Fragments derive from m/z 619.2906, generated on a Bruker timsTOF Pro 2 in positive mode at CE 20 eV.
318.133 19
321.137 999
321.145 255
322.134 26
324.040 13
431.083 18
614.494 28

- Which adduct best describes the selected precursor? [2M+Na]+
- Molecular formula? C15H20F2N2O2
